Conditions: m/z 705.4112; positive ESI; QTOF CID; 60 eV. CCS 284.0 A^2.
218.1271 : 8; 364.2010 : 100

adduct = [2M+Na]+
neutral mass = 341.2103
formula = C20H27N3O2
precursor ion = C40H54N6NaO4+
fragments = 218.1271 C10H17N3NaO+
smiles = CCC(CC)n1nc(C(=O)NC2CCOc3c(C)cccc32)cc1C
